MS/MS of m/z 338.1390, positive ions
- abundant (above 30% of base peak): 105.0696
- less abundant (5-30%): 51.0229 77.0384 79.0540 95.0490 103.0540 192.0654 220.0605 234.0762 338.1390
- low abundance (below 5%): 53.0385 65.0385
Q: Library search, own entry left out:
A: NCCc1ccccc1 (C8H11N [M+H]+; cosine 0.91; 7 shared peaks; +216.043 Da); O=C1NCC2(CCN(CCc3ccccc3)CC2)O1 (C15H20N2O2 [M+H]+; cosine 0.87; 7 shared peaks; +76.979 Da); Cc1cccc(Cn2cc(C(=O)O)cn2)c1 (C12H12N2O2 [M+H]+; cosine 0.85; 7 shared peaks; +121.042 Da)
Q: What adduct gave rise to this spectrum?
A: [M+H]+
Q: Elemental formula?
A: C20H19NO4
Q: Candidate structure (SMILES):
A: COC(=O)c1cc(OCc2ccccc2C)c2cc(OC)ccc2n1
Q: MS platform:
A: Orbitrap ID-X, MSn scans merged into one pseudo-MS2
Q: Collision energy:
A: stepped or merged NCE 20/30/40/60
